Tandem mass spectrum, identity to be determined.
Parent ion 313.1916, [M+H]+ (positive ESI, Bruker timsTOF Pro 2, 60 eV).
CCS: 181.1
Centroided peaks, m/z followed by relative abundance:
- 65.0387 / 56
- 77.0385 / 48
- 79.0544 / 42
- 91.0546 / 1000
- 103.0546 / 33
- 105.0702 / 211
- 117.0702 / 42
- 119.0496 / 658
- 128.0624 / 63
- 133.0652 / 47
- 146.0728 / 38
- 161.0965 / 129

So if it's [M+H]+, the molecule itself is 313.1916 - 1.0073 = 312.1843 Da.
Elemental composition C19H24N2O2 (+1.7 ppm, RDBE 9), picked from 26 formulas within 10 ppm.
Assign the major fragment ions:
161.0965 C11H13O+, loss of C8H12N2O
128.0624 C10H8+, loss of C9H17N2O2
119.0496 C8H7O+, loss of C11H18N2O
105.0702 C8H9+, loss of C11H16N2O2
91.0546 C7H7+, loss of C12H18N2O2; benzyl/tropylium
77.0385 C6H5+, loss of C13H20N2O2; phenyl
65.0387 C5H5+, loss of C14H20N2O2
Best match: C(NCc1noc2c1CCCC2)c1cccc2c1OC(C)(C)C2 [C19H24N2O2]
